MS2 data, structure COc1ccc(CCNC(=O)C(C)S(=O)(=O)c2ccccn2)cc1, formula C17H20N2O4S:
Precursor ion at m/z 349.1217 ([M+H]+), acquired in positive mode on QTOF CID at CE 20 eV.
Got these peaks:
1) 135.082 0.13 (C9H11O+)
2) 152.108 0.09 (C9H14NO+)
3) 198.023 1.00 (C8H8NO3S+)
4) 200.019 0.04
5) 349.122 0.05 (C17H21N2O4S+)
CCS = 178.0
